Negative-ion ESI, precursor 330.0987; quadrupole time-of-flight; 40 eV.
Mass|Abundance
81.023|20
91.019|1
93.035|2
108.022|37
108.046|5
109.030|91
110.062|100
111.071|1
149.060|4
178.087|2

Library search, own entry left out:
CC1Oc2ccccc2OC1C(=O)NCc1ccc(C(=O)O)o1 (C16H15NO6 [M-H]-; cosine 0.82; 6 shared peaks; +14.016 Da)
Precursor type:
[M-H]-
Formula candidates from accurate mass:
C9H19ClFN5O5 (+0.3 ppm), C17H17NO6 (+1.2 ppm), C13H16F3N5S (-5.7 ppm); 62 CHNOPSFCl formulas within 10 ppm
What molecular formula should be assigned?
C17H17NO6
What's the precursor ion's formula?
C17H16NO6-
Top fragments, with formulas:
149.060 C9H9O2-; 110.062 C6H8NO-; 109.030 C6H5O2-; 108.046 C6H6NO-; 108.022 C6H4O2-; 81.023 C4H3NO-
The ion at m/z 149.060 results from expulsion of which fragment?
C8H7NO4
Resolved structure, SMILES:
Cc1oc(CNC(=O)C2Oc3ccccc3OC2C)cc1C(=O)O
Title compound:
2-methyl-5-{[(3-methyl-2,3-dihydro-1,4-benzodioxin-2-yl)formamido]methyl}furan-3-carboxylic acid
